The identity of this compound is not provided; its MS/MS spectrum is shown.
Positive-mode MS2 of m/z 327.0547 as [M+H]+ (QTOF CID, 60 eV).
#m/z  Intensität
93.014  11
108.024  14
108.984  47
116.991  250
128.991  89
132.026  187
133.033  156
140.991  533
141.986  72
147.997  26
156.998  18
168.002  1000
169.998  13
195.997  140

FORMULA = C14H12ClFN2O4
SMILES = O=C(c1cc(-c2cccc(Cl)c2F)no1)N1CC(O)C(O)C1
